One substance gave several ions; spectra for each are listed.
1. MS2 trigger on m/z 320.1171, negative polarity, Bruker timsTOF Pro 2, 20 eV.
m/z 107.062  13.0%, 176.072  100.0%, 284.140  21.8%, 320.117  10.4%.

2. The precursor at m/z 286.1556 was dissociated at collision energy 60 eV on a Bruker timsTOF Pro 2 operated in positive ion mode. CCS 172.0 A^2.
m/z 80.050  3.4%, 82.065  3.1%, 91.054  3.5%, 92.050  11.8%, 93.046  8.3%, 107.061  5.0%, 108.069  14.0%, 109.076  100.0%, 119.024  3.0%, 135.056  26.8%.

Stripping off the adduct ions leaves 285.1477 from 320.1171 as [M+Cl]-; 285.1483 from 286.1556 as [M+H]+.
Q: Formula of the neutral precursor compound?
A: C16H19N3O2
Q: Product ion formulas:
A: from the [M+H]+ precursor, 135.056 C7H7N2O+; 109.076 C6H9N2+; 108.069 C6H8N2+; 93.046 C5H5N2+; 92.050 C6H6N+
Q: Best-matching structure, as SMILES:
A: c1(C)cnccc1NC(=O)NCC(O)Cc1ccccc1
